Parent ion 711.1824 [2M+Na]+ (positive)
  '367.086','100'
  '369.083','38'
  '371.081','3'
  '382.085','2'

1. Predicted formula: C15H21ClN2O3S
2. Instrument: Bruker timsTOF Pro 2
3. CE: 40 eV
4. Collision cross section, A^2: 255.8
